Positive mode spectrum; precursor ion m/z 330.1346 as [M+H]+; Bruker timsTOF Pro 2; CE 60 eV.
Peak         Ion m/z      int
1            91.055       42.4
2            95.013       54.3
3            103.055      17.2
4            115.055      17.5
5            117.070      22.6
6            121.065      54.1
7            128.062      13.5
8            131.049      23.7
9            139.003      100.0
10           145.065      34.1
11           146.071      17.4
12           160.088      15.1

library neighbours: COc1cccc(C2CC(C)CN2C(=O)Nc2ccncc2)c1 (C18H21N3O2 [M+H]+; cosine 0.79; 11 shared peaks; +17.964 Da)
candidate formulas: C18H19NO5 (+3.0 ppm), C11H24FN3O3S2 (+9.2 ppm), C14H21FN3O3P (-9.5 ppm); 43 CHNOPSFCl formulas within 10 ppm
formula: C18H19NO5
fragments: 139.003 C6H3O4+; 121.065 C8H9O+; 95.013 C5H3O2+
smiles: COc1ccc2c(c1)CC(C)N(C(=O)c1ccc(C(=O)O)o1)C2C
